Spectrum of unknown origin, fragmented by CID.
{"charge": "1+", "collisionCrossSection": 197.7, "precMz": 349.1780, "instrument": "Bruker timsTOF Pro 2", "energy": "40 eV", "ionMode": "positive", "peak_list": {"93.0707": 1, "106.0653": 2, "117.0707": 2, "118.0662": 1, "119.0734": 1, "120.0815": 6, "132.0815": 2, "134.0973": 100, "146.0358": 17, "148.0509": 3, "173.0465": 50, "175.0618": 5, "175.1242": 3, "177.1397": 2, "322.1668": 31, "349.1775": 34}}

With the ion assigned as [M+H]+, the free molecule has mass 349.1780 - 1.0073 = 348.1707.
Mass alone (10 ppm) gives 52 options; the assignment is C19H20N6O, error +2.5 ppm, RDBE 13.
Assign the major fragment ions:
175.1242 C11H15N2+, loss of C8H6N4O
175.0618 C8H7N4O+, loss of C11H14N2
173.0465 C8H5N4O+, loss of C11H16N2
134.0973 C9H12N+, loss of C10H9N5O
120.0815 C8H10N+, loss of C11H11N5O
Cleavage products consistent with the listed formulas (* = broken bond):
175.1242 *N1CCC(c2ccc(C)nc2)CC1
175.0618 *C(=O)c1ccc(-n2cncn2)nc1
173.0465 *C(=O)c1ccc(-n2cncn2)nc1
Annotation: Cc1ccc(C2CCN(C(=O)c3ccc(-n4cncn4)nc3)CC2)cn1, C19H20N6O
